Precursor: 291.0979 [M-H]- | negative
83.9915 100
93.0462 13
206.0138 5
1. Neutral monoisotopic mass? 292.1046
2. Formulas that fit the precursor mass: C10H20F3O4P (+0.2 ppm), C15H17FN2OS (+2.1 ppm), C9H20Cl2F2N4 (+6.4 ppm), C11H17FN2O6 (-6.5 ppm), C10H12N8O3 (+6.6 ppm); 39 CHNOPSFCl formulas within 10 ppm
3. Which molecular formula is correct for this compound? C15H17FN2OS
4. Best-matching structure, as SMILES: CC(CC(=O)NC(C)c1nccs1)c1ccc(F)cc1
5. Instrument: Bruker timsTOF Pro 2
6. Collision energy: 40 eV
7. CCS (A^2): 169.2
